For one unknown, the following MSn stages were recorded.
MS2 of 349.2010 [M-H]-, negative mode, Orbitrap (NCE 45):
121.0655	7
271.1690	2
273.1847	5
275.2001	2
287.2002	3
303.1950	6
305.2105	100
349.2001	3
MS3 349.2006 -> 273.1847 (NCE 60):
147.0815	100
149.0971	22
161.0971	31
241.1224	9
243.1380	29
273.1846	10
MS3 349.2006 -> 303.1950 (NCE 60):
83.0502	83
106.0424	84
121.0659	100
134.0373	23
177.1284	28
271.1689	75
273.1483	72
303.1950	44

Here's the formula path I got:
C20H29O5- -(C2H4O3)-> C18H25O2-
C20H29O5- -(CH2O2)-> C19H27O3-
formula: C20H30O5
class: Naphthofurans
smiles: CC1C2=CC(=O)OC2(O)CC2C1C(O)CC1C(C)(CO)CCCC21C
